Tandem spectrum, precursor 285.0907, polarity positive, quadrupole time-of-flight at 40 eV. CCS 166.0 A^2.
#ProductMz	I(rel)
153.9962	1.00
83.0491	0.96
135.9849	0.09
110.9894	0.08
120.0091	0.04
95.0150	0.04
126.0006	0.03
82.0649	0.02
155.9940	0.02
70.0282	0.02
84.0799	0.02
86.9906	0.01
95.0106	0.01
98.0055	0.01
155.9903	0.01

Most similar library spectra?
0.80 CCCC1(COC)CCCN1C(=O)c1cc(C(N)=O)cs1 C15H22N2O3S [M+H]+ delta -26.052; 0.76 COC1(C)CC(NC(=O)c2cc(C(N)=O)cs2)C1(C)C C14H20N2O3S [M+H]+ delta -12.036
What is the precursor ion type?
[M+H]+
Formula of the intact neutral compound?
C12H16N2O4S
Ion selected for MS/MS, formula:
C12H17N2O4S+
Structure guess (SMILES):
NC(=O)c1csc(C(=O)NCC2(OC)CCOC2)c1
